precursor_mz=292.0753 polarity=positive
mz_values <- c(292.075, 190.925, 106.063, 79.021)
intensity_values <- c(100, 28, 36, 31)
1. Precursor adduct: [M+Na]+
2. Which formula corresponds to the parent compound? C13H13F2NO3
3. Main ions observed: 106.063 C5H9NNa+
4. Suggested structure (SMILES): O=C(NC1(C(=O)O)CCCC1)c1cc(F)ccc1F
5. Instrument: Orbitrap ID-X
6. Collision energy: NCE 20
